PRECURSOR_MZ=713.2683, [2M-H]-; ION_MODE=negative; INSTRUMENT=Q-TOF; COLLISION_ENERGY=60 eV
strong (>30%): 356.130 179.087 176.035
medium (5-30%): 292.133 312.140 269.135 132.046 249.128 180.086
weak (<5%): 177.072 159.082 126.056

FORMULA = C20H20FNO4
GROUPS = carboxylic acid, amide, benzene ring, aryl fluoride
SMILES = O=C(O)c1cccc(CNC(=O)C2(c3cccc(F)c3)CCOCC2)c1
